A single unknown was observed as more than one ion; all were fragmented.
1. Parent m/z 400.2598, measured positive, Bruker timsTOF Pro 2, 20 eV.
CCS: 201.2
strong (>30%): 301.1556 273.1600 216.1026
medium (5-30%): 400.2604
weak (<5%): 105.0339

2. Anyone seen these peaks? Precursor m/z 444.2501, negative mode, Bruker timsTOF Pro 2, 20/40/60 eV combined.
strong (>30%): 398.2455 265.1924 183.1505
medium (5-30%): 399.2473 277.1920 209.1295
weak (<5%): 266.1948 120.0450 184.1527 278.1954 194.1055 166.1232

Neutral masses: 399.2525 from 400.2598 as [M+H]+; 399.2519 from 444.2501 as [M+HCOO]-.
formula: C23H33N3O3
fragments: from the [M+HCOO]- precursor, 398.2455 C23H32N3O3-, 277.1920 C16H25N2O2-, 265.1924 C15H25N2O2-, 209.1295 C11H17N2O2-, 183.1505 C10H19N2O-
smiles: N(CC1CCCC1)C(=O)C(C)(C)NC(=O)C1CCCN(C(=O)c2ccccc2)C1
